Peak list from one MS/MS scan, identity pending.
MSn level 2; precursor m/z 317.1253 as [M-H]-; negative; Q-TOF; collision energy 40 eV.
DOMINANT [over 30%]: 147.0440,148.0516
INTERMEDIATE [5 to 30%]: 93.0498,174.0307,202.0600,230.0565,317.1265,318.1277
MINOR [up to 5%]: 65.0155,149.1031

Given [M-H]-, one obtains M = 317.1253 + 1.0073 = 318.1326 Da.
Formula: C15H18N4O4, -0.7 ppm, RDBE 9 (one of 43 candidates at 10 ppm).
Can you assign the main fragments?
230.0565 C11H8N3O3-, loss of C4H9NO
174.0307 C8H4N3O2-, loss of C7H13NO2
148.0516 C7H6N3O-, loss of C8H11NO3
Result: 1-(2-methoxyethyl)-5-oxo-N-(2-oxo-2,3-dihydro-1H-1,3-benzodiazol-5-yl)pyrrolidine-3-carboxamide | C15H18N4O4 | [nH]1c(=O)[nH]c2cc(NC(=O)C3CC(=O)N(CCOC)C3)ccc12
